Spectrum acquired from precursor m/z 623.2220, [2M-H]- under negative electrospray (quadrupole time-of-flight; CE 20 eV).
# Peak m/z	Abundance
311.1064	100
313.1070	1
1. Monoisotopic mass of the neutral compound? 312.1144
2. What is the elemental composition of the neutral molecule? C14H20N2O4S
3. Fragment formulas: 311.1064 C14H19N2O4S-
4. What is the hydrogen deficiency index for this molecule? 6
